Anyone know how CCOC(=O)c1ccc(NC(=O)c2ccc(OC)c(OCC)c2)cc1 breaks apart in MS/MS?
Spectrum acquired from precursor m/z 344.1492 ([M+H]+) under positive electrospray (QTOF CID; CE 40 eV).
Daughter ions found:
- mz=93.034 y=7
- mz=110.037 y=13
- mz=123.045 y=12
- mz=125.060 y=8
- mz=151.040 y=62
- mz=151.076 y=5
- mz=164.071 y=5
- mz=179.071 y=100
CCS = 191.1
